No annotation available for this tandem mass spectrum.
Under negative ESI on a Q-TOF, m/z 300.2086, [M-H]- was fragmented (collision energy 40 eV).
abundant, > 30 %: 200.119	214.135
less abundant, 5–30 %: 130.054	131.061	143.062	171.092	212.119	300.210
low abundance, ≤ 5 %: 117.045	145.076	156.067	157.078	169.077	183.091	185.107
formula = C18H27N3O
smiles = CCC(O)(CC)CN1CCCC(c2nc3ccccc3[nH]2)C1
name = 3-{[3-(1H-1,3-benzodiazol-2-yl)piperidin-1-yl]methyl}pentan-3-ol
